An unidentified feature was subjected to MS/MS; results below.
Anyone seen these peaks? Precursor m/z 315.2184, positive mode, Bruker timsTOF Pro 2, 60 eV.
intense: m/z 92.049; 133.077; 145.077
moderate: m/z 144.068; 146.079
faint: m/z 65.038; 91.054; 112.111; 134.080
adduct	[M+H]+
formula	C18H26N4O
smiles	CCC1CN(C(C)=O)CCC1NCc1cnc2cc(C)ccn12
name	1-{3-ethyl-4-[({7-methylimidazo[1,2-a]pyridin-3-yl}methyl)amino]piperidin-1-yl}ethan-1-one
